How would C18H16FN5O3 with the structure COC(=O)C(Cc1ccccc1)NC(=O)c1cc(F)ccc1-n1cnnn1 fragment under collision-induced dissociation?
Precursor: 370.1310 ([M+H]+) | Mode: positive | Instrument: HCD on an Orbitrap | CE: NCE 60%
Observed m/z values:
High, 30-100%: 163.030 108.024 [C6H3FN+] 120.080 [C8H10N+]
Mid, 5-30%: 103.053 [C8H7+] 121.064 [C8H9O+] 91.054 [C7H7+] 176.032 135.035 137.050 181.041
